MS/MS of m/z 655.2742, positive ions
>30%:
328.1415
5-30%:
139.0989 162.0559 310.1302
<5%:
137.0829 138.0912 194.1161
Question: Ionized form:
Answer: [2M+H]+
Question: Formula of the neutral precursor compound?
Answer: C16H17N5O3
Question: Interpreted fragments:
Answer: 328.1415 C16H18N5O3+; 310.1302 C16H16N5O2+; 162.0559 C9H8NO2+; 139.0989 C6H11N4+; 137.0829 C6H9N4+
Question: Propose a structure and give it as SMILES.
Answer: Cc1nnc2n1CCN(C(=O)C(C)n1c(=O)oc3ccccc31)C2
Question: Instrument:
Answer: Bruker timsTOF Pro 2
Question: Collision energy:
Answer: 60 eV
Question: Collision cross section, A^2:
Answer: 235.1
